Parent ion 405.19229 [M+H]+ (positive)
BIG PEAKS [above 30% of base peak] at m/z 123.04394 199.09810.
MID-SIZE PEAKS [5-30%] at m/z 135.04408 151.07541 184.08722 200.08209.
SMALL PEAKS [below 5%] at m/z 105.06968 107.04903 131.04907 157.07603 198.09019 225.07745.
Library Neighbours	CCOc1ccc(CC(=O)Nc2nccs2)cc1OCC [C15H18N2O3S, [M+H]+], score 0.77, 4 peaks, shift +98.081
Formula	C23H24N4O3
Smiles	CCOc1ccc(Cc2nc(-c3cccc(-c4ccnn4C)c3)no2)cc1OCC
Name	5-[(3,4-DIETHOXYPHENYL)METHYL]-3-[3-(1-METHYL-1H-PYRAZOL-5-YL)PHENYL]-1,2,4-OXADIAZOLE
Instrument	Orbitrap ID-X
Collision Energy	NCE 60%
